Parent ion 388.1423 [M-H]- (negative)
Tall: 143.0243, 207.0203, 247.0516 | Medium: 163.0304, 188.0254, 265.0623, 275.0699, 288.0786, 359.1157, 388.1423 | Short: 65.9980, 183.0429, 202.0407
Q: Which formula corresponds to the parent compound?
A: C18H20FN5O4
Q: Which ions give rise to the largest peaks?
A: 359.1157 C17H16FN4O4-; 288.0786 C14H11FN3O3-; 207.0203 C12H3N2O2-
Q: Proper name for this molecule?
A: Gemifloxacin
Q: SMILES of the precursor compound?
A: CON=C1CN(c2nc3c(cc2F)c(=O)c(C(=O)O)cn3C2CC2)CC1CN
Q: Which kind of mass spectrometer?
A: Orbitrap ID-X
Q: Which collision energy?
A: stepped or merged NCE 20/30/60
